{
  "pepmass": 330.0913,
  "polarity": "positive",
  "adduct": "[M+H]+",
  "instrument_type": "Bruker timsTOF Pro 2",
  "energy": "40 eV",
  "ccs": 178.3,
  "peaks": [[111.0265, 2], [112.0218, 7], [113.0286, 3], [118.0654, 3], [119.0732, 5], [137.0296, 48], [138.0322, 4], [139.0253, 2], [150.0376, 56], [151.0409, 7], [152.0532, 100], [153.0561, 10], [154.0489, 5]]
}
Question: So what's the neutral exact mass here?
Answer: 329.0834
Question: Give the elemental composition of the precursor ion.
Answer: C16H16N3O3S+
Question: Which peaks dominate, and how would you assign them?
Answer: 152.0532 C8H10NS+; 150.0376 C8H8NS+; 137.0296 C7H7NS+; 112.0218 C5H6NS+
Question: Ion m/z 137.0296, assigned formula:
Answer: C7H7NS+
Question: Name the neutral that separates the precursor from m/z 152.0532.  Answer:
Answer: C8H6N2O3
Question: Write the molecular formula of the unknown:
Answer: C16H15N3O3S
Question: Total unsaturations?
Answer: 11
Question: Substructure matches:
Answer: amide; furan; thiazole
Question: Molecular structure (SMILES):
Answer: Cc1csc(C(NC(=O)c2cc(-c3ccco3)on2)C2CC2)n1
